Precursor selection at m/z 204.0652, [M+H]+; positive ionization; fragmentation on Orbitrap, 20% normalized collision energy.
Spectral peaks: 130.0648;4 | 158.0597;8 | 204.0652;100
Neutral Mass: 203.0582
Formula: C11H9NO3
Fragments: 158.0597 C10H8NO+, 130.0648 C9H8N+
Smiles: O=C(O)c1ncc(Cc2ccccc2)o1
